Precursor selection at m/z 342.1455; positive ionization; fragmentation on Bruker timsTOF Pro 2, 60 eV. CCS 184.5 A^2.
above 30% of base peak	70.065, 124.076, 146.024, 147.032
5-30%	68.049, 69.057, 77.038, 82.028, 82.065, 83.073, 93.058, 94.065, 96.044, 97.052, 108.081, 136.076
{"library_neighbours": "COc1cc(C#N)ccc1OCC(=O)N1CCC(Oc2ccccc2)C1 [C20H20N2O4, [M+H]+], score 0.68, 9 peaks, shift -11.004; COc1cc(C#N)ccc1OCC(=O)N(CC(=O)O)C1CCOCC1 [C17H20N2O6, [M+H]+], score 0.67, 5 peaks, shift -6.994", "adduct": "[M+H]+", "neutral_mass": "341.1376", "candidate_formulas": "C18H19N3O4 (+2.0 ppm), C19H20FN3S (+5.9 ppm), C10H21ClF5N5 (-6.9 ppm), C15H20F5NO2 (-9.4 ppm); 55 CHNOPSFCl formulas within 10 ppm", "formula": "C18H19N3O4", "fragments": "147.032 C8H5NO2+; 146.024 C8H4NO2+; 124.076 C7H10NO+; 97.052 C5H7NO+; 96.044 C5H6NO+; 83.073 C5H9N+; 70.065 C4H8N+; 68.049 C4H6N+", "smiles": "COc1cc(C#N)ccc1OCC(=O)N1CCCC1c1cc(C)no1"}
